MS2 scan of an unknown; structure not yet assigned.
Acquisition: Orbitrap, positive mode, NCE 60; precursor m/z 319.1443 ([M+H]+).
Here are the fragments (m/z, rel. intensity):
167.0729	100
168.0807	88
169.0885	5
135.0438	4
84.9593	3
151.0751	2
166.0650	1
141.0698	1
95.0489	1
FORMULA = C20H18N2O2
SMILES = c1cccc(N(NC(=O)c2ccc(OC)cc2)c2ccccc2)c1
NAME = 4-methoxy-N',N'-diphenylbenzohydrazide
